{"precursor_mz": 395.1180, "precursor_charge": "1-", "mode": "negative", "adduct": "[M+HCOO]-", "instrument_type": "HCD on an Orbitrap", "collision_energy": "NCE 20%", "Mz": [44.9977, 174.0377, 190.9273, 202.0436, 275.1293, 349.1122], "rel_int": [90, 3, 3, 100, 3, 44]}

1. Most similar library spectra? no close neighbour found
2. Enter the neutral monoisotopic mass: 350.1201
3. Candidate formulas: C19H18N4OS (-1.0 ppm), C16H16F2N4O3 (+2.1 ppm), C13H23ClF4N2S (-2.5 ppm), C12H15FN10S (+3.4 ppm); 42 CHNOPSFCl formulas within 5 ppm
4. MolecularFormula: C19H18N4OS
5. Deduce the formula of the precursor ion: C20H19N4O3S-
6. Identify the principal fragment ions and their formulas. 349.1122 C19H17N4OS-, 202.0436 C10H8N3S-
7. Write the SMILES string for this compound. Cc1ccc(CNC(=O)CSc2ccc(-c3ccncc3)nn2)cc1
